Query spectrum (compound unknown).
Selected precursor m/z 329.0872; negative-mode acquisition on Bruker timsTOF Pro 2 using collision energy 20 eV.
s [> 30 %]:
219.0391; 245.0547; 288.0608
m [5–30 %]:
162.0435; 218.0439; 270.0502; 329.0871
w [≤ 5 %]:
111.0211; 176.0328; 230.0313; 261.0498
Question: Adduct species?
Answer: [M-H]-
Question: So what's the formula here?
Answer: C13H13F3N4O3
Question: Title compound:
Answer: N-[1-(3-methyl-1,2,4-oxadiazol-5-yl)ethyl]-6-(2,2,2-trifluoroethoxy)pyridine-3-carboxamide
Question: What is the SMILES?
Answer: Cc1noc(C(C)NC(=O)c2ccc(OCC(F)(F)F)nc2)n1
